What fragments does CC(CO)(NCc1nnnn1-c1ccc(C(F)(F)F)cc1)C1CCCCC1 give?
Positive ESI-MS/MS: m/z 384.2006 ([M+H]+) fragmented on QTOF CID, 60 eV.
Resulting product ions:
msms <- data.frame(mz = c(81.071, 140.032, 145.027, 160.038, 167.043, 172.037, 173.034, 215.055),
  I = c(459, 177, 695, 107, 331, 231, 184, 999))
